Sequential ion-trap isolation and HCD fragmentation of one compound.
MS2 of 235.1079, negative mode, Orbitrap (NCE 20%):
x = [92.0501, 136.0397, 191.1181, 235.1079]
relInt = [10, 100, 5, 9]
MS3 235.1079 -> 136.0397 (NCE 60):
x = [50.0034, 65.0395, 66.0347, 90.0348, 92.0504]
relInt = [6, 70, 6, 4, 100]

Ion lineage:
C12H15N2O3- -(C5H9NO)-> C7H6NO2-
- Which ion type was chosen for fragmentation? [M-H]-
- Candidate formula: C12H16N2O3
- Top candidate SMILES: CC(C)(C)NC(=O)Nc1cccc(C(=O)O)c1
